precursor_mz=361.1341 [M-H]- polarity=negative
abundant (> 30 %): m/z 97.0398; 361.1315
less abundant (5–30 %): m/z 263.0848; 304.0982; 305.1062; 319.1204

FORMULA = C17H22N4O3S
PRECURSOR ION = C17H21N4O3S-
GROUPS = amide, piperidine, thiophene
SMILES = CCc1nnc(-c2cc(NC(=O)C3CCN(C(C)=O)CC3)c(C)s2)o1
NAME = 1-ACETYL-N-[5-(5-ETHYL-1,3,4-OXADIAZOL-2-YL)-2-METHYLTHIOPHEN-3-YL]PIPERIDINE-4-CARBOXAMIDE
INSTRUMENT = Orbitrap ID-X
COLLISION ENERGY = NCE 20
